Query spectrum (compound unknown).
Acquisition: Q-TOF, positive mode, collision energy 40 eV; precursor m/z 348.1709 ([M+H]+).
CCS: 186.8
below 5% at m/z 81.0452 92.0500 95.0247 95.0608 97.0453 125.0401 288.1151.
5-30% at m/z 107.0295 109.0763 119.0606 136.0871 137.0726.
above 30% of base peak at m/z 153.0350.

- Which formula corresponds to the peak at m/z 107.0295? C7H4F+
- Neutral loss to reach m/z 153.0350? C10H17N3O
- what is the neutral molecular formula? C18H22FN3O3
- What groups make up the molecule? amide; alcohol; benzene ring; pyrazole; aryl fluoride
- Proposed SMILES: c1cc(C(=O)NC2CCOC2c2ccnn2C(C)C)cc(F)c1CO
